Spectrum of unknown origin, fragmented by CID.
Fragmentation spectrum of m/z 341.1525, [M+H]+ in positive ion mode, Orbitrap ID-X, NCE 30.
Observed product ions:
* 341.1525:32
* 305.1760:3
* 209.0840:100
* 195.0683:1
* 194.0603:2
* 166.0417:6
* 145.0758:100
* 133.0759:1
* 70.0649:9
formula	C19H21ClN4
smiles	Cn1c(CN2CCN(c3cccc(Cl)c3)CC2)nc2ccccc21
